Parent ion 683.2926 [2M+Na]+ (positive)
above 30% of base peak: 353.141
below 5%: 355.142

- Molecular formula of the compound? C17H22N4OS
- Which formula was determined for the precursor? C34H44N8NaO2S2+
- Write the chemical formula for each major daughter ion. 353.141 C17H22N4NaOS+
- Instrument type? Bruker timsTOF Pro 2
- Which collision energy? 20 eV
- CCS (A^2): 263.8
